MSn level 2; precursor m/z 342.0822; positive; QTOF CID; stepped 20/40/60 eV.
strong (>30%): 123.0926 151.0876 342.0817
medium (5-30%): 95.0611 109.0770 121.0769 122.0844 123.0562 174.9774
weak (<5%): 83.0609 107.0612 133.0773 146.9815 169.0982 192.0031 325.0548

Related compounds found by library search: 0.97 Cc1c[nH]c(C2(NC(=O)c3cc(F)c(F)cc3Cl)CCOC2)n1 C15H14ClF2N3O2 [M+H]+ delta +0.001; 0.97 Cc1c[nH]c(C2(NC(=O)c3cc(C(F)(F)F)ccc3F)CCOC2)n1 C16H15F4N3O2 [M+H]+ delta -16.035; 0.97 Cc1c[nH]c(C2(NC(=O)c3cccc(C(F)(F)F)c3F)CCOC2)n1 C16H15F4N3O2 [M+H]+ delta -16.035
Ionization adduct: [M+H]+
Formula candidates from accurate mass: C10H12ClN9O3 (-0.7 ppm), C15H14ClF2N3O2 (+1.9 ppm), C8H16F4N3O5P (-4.2 ppm), C14H16ClN3O5 (-8.6 ppm), C20H14ClF2N (-9.9 ppm); 91 CHNOPSFCl formulas within 10 ppm
Formula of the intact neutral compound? C15H14ClF2N3O2
Report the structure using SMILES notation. Cc1c[nH]c(C2(NC(=O)c3cc(F)c(Cl)cc3F)CCOC2)n1
